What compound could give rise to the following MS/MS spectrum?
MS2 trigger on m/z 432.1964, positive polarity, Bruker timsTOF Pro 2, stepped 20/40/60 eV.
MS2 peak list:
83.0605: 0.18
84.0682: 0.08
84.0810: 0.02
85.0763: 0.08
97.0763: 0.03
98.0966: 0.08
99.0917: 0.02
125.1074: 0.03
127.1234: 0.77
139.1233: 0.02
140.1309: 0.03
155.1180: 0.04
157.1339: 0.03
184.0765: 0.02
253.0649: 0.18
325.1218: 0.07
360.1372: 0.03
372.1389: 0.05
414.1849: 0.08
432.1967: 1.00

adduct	[M+H]+
formula	C22H29N3O4S
rdbe	10
groups	amide, alcohol, tertiary amine, sulfonamide, benzene ring, piperazine
name	3-{[4-(1-hydroxybutan-2-yl)piperazin-1-yl]sulfonyl}-N-methyl-N-phenylbenzamide
smiles	CCC(CO)N1CCN(S(=O)(=O)c2cccc(C(=O)N(C)c3ccccc3)c2)CC1
